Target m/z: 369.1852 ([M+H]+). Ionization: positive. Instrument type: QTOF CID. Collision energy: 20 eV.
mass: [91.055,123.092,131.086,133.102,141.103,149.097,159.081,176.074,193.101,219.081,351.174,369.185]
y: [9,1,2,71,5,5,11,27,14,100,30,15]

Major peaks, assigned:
351.174 C18H27N2O3S+, 176.074 C7H14NO2S+, 133.102 C10H13+
Best-fit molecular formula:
C18H28N2O4S
Structure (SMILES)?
CC(c1ccccc1)C(C)(O)C(=O)NCC1CCN(S(C)(=O)=O)CC1
